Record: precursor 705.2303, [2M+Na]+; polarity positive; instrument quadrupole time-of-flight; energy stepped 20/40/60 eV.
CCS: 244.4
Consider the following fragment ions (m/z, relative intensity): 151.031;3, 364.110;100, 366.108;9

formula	C18H19N3O2S
smiles	COc1ccc2ccccc2c1CNC(=O)N(C)Cc1nccs1
